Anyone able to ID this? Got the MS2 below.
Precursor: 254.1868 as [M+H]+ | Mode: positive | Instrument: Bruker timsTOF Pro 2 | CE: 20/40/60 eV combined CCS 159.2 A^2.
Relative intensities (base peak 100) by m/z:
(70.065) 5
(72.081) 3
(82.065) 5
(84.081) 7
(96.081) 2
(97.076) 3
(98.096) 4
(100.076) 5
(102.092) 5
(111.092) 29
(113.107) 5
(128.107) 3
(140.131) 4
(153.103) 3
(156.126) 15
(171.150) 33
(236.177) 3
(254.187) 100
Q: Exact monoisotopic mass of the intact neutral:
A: 253.1790
Q: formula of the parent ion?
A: C13H24N3O2+
Q: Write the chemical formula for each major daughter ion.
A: 171.150 C9H19N2O+, 156.126 C8H16N2O+, 111.092 C6H11N2+
Q: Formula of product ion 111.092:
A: C6H11N2+
Q: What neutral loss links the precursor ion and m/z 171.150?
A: C4H5NO
Q: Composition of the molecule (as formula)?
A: C13H23N3O2
Q: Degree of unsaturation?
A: 4
Q: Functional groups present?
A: alcohol; tertiary amine; piperazine
Q: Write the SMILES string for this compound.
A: Cc1cc(CN2CCN(CC(C)O)C(C)C2)no1
Q: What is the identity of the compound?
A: 1-{2-methyl-4-[(5-methyl-1,2-oxazol-3-yl)methyl]piperazin-1-yl}propan-2-ol
